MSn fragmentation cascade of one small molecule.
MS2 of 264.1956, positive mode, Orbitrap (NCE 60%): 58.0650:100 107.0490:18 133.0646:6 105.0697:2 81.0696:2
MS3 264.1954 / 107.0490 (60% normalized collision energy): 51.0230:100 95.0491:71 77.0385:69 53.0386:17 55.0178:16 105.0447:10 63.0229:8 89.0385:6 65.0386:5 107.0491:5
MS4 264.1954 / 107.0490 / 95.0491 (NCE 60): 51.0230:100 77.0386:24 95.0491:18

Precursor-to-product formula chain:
C16H26NO2+, minus C9H19NO gives C7H7O+, minus C gives C6H7O+
Fragmented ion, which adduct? [M+H]+
Formula: C16H25NO2
Class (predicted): Organooxygen compounds / Alcohols and polyols
Deduced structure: CN(C)CC(c1ccc(O)cc1)C1(O)CCCCC1
What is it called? Desvenlafaxine
